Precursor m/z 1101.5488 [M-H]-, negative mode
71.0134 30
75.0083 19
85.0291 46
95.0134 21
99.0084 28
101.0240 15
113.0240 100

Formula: C54H86O23. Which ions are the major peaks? 113.0240 C5H5O3-, 101.0240 C4H5O3-, 99.0084 C4H3O3-, 95.0134 C5H3O2-, 85.0291 C4H5O2-, 75.0083 C2H3O3-, 71.0134 C3H3O2-. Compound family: Terpene glycosides. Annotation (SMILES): CC1OC(OC2C(C(=O)O)OC(OC3CCC4(C)C(CCC5(C)C4CC=C4C6CC(C)(C)CCC6(C(=O)OC6OC(CO)C(O)C(O)C6O)CCC45C)C3(C)C)C(OC3OC(CO)C(O)C(O)C3O)C2O)C(O)C(O)C1O. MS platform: Orbitrap ID-X. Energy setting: merged NCE 20/45/60.
